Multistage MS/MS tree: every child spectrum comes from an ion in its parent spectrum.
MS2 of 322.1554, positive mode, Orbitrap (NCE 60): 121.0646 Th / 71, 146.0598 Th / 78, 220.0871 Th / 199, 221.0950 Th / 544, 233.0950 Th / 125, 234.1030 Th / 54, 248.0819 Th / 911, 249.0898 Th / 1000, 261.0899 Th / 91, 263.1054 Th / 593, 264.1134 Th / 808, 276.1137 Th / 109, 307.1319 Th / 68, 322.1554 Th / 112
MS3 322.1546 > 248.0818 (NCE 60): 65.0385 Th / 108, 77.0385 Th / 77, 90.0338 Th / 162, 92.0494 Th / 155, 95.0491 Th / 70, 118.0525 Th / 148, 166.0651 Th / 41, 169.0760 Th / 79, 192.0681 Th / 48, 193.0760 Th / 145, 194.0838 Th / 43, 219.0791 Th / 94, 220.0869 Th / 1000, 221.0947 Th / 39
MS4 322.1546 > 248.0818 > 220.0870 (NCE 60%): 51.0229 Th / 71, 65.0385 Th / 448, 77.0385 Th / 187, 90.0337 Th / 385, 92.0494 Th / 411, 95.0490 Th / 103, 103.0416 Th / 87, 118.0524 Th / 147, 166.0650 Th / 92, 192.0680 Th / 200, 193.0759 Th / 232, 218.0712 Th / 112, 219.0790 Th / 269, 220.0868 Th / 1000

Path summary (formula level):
C19H20N3O2+ -(C4H10O)-> C15H10N3O+ -(CO)-> C14H10N3+
{"adduct": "[M+H]+", "formula": "C19H19N3O2", "smiles": "COc1ccc(-c2cn3c4ccccc4nc3n2CCCO)cc1"}
